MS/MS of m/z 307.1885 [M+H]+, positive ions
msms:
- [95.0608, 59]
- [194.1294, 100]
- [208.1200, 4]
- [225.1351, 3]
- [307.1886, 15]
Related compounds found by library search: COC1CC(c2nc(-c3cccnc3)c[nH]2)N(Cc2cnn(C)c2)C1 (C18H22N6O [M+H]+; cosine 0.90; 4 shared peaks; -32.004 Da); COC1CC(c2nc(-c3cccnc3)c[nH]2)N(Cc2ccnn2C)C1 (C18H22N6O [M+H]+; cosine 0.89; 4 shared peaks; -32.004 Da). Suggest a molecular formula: C14H22N6O2. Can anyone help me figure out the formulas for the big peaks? 225.1351 C10H17N4O2+, 194.1294 C10H16N3O+, 95.0608 C5H7N2+. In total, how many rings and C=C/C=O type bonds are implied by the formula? 7. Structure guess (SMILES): CCn1c(C2CC(OC)CN2Cc2ccnn2C)n[nH]c1=O. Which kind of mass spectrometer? Bruker timsTOF Pro 2. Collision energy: 20 eV. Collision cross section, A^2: 170.2.
